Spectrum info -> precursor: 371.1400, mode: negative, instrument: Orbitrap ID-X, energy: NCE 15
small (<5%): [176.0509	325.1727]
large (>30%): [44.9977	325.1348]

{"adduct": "[M+HCOO]-", "formula": "C19H19FN2O2", "groups": "amide, lactam, benzene ring, aryl fluoride", "smiles": "O=C(CCc1ccccc1)NC1CC(=O)N(c2ccc(F)cc2)C1"}
